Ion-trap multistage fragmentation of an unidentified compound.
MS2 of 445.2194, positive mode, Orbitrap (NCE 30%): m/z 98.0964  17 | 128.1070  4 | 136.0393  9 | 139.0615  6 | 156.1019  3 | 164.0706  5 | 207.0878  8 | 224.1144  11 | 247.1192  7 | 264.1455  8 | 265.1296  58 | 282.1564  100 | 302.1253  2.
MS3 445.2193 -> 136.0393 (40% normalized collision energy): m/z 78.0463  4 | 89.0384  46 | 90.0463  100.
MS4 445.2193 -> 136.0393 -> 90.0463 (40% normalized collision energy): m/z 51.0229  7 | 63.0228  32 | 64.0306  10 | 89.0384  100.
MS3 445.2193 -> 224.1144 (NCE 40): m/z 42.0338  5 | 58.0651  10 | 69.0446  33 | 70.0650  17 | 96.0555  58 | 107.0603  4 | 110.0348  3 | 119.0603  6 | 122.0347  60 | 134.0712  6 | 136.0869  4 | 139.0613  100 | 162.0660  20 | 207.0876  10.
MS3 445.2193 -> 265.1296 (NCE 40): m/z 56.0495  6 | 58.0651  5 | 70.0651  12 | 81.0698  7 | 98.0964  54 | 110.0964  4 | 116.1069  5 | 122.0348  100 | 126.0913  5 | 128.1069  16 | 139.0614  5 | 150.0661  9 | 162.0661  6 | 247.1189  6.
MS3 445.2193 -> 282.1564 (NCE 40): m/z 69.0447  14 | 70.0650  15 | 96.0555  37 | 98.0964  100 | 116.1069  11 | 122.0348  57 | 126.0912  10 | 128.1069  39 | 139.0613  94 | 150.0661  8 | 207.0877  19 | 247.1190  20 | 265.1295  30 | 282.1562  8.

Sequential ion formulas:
C21H29N6O5+ -(C14H23N5O3)-> C7H6NO2+ -(NO2)-> C7H6+
C21H29N6O5+ -(C12H15NO3)-> C9H14N5O2+
C21H29N6O5+ -(C9H12N2O2)-> C12H17N4O3+
C21H29N6O5+ -(C9H9NO2)-> C12H20N5O3+
Adduct	[M+H]+
Formula	C21H28N6O5
Smiles	CCC(NC(=O)Nc1cnn(CC(=O)N2CC(C)OC(C)C2)c1)c1cccc([N+](=O)[O-])c1
